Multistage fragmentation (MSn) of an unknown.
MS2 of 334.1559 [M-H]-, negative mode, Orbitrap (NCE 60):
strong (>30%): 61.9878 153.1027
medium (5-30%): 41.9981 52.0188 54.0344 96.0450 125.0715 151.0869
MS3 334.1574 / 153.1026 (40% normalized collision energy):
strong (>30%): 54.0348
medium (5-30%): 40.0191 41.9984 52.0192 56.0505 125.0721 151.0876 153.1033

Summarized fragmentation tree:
C17H21FN3O3-, minus C9H8FNO2 gives C8H13N2O-
Question: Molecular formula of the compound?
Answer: C17H22FN3O3
Question: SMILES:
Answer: COc1ccc(CNC(=O)N2CCCC2C(=O)NC2CC2)cc1F
